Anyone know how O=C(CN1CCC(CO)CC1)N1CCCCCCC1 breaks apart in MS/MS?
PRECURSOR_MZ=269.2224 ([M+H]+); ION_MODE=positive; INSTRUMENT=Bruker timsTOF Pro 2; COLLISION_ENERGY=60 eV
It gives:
128.108 999
110.097 426
83.049 287
95.073 219
108.081 161
94.065 130
82.065 113
85.065 64
Ion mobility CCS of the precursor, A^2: 168.9
